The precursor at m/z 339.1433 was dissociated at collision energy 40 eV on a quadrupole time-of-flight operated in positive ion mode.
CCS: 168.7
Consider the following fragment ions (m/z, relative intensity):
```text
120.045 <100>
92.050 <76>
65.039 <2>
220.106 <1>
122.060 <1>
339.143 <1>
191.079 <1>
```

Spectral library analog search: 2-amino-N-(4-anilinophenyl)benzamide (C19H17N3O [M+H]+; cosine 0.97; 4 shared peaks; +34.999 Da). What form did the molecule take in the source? [M+H]+. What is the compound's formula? C16H17F3N4O. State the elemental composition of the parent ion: C16H18F3N4O+. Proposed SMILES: Cc1ncccc1C(=O)N1CCCC(c2ncc(C(F)(F)F)[nH]2)C1.
